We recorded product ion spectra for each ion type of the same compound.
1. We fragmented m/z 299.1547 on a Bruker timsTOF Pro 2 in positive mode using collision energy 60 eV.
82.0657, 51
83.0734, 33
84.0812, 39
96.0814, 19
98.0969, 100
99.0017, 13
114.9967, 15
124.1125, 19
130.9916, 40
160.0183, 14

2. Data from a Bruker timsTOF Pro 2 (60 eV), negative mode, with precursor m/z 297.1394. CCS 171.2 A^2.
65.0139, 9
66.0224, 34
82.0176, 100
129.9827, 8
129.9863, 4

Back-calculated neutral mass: 298.1474 from 299.1547 as [M+H]+; 298.1467 from 297.1394 as [M-H]-.
Identify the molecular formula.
C13H22N4O2S
Identify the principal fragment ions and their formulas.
from the [M-H]- precursor, 129.9827 C3H2N2O2S-; 66.0224 C3H2N2-; 65.0139 C3HN2-
Give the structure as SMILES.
O=S(=O)(c1ncc[nH]1)N1CCCC1CN1CCCCC1
